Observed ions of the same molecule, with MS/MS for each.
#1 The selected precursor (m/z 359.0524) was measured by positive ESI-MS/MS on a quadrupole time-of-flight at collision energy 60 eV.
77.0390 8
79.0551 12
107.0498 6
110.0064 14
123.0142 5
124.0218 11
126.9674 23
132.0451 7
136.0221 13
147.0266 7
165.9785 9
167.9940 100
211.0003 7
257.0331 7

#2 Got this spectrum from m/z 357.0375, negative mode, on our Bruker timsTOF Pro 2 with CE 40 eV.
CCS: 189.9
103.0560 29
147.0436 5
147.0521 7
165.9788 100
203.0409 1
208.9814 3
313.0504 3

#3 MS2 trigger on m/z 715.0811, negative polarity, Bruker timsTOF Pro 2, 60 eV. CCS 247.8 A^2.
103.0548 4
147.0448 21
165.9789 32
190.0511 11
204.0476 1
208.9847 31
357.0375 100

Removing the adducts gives 358.0451 from 359.0524 as [M+H]+, 358.0448 from 357.0375 as [M-H]-, 358.0442 from 715.0811 as [2M-H]-.
1. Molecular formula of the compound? C17H14N2O3S2
2. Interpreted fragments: from the [M+H]+ precursor, 167.9940 C7H6NS2+; 165.9785 C7H4NS2+; 132.0451 C8H6NO+; 79.0551 C6H7+; 77.0390 C6H5+
3. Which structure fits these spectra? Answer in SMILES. O=C(O)CC(NC(=O)c1cnc(-c2ccsc2)s1)c1ccccc1
